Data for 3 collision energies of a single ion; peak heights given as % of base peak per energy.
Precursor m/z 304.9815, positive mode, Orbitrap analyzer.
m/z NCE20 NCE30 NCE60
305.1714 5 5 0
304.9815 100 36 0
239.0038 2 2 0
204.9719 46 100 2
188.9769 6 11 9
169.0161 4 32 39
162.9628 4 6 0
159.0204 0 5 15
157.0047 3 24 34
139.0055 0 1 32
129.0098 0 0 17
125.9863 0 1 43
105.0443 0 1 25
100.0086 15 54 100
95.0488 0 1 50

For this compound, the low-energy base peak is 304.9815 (C10H10ClN2O3S2+) and the high-energy base peak is 100.0086 (C3H4N2S+).
{"adduct": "[M+H]+", "fragments": "204.9719 C7H6ClO3S+, 188.9769 C7H6ClO2S+, 129.0098 C6H6ClO+, 125.9863 C6H3ClO+, 100.0086 C3H4N2S+", "formula": "C10H9ClN2O3S2", "smiles": "COc1cc(S(=O)(=O)Nc2nccs2)ccc1Cl"}
